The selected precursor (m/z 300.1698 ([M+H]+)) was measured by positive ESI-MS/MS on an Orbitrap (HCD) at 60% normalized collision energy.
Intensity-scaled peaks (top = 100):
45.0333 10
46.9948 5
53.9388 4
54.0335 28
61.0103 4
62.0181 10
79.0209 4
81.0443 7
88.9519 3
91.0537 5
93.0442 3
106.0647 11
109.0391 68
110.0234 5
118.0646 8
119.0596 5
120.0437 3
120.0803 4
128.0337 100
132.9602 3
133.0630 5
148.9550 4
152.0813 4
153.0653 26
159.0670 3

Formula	C17H21N3O2
Smiles	C1CN(c2ccccc2)CC(CC)N1C(=O)c1coc(C)n1
